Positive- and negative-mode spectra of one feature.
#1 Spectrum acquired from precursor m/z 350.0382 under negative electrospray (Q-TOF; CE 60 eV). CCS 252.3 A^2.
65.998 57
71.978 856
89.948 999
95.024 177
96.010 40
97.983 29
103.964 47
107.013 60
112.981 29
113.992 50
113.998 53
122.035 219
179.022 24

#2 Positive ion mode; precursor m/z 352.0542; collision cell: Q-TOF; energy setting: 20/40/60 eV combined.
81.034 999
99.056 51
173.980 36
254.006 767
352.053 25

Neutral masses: 351.0455 from 350.0382 as [M-H]-; 351.0469 from 352.0542 as [M+H]+.
Which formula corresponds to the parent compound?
C13H13N5O3S2
Which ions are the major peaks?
from the [M+H]+ precursor, 254.006 C9H8N3O2S2+, 173.980 C4H4N3OS2+, 99.056 C4H7N2O+, 81.034 C5H5O+
Suggested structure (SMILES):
Cc1cc(NC(=O)CSc2nnc(NCc3ccco3)s2)on1
Name:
2-[(5-{[(furan-2-yl)methyl]amino}-1,3,4-thiadiazol-2-yl)sulfanyl]-N-(3-methyl-1,2-oxazol-5-yl)acetamide
